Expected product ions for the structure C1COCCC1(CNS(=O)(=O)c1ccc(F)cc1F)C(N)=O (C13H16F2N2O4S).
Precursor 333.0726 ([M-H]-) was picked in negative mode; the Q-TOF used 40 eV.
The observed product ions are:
strong (>30%): 126.056 128.071 158.992 171.987 174.003 191.994 270.062
medium (5-30%): 95.030 98.062 108.046 110.041 110.061 113.020 176.982 201.013 333.073
CCS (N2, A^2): 169.8
